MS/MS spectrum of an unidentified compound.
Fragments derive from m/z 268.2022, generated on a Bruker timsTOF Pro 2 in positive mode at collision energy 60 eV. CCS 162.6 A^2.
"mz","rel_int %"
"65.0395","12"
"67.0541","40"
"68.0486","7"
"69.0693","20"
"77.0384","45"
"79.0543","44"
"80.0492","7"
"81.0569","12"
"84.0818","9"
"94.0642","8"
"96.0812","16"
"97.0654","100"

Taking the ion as [M+H]+, the neutral mass is 268.2022 - 1.0073 = 267.1949 Da.
There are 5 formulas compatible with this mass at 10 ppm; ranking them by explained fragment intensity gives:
C14H25N3O2 +0.9 ppm, 100%
C7H22FN9O +6.7 ppm, 17%
C7H25N9S -1.6 ppm, 9%
Fragments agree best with C14H25N3O2, which has 4 rings plus double bonds and a +0.9 ppm error.
Product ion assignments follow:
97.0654 C6H9O+, loss of C8H17N3O
79.0543 C6H7+, loss of C8H19N3O2
77.0384 C6H5+, loss of C8H21N3O2
69.0693 C5H9+, loss of C9H17N3O2
67.0541 C5H7+, loss of C9H19N3O2
Output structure CC(C)c1noc(C(NC(C)C)C2CCOCC2)n1, formula C14H25N3O2.
